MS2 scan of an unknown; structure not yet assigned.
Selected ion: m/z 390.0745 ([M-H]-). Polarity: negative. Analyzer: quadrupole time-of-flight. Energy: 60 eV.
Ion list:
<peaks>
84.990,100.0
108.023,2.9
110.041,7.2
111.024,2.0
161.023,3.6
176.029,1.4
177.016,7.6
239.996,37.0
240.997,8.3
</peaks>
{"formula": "C15H16F3N3O4S", "rdbe": "8", "smiles": "Cn1cccc1C(=O)NCCNS(=O)(=O)c1ccc(OC(F)(F)F)cc1", "name": "1-methyl-N-{2-[4-(trifluoromethoxy)benzenesulfonamido]ethyl}-1H-pyrrole-2-carboxamide"}
